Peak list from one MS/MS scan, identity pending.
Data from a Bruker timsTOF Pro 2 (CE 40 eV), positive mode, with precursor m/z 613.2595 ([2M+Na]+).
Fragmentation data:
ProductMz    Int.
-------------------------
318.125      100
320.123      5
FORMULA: C14H21N3O2S
SMILES: O=C(NCCC(=O)N1CCCC1)NCCc1cccs1
NAME: 1-[3-oxo-3-(pyrrolidin-1-yl)propyl]-3-[2-(thiophen-2-yl)ethyl]urea
